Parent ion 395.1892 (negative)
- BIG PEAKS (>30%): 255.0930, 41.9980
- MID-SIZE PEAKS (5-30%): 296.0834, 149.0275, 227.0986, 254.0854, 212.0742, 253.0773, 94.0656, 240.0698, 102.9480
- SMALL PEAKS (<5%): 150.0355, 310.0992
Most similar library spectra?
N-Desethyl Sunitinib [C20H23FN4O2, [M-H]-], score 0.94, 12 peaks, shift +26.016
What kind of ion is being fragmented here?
[M-H]-
Exact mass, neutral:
396.1962
Candidate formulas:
C23H29N2O2P (-0.5 ppm), C22H25FN4O2 (+0.8 ppm), C17H26ClFN8 (+3.0 ppm); 41 CHNOPSFCl formulas within 5 ppm
So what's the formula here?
C22H25FN4O2
Key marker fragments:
41.9980 = cyanate
Substance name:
Toceranib
SMILES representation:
Cc1[nH]c(C=C2C(=O)Nc3ccc(F)cc32)c(C)c1C(=O)NCCN1CCCC1
Instrument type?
Orbitrap ID-X
Energy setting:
NCE 60%
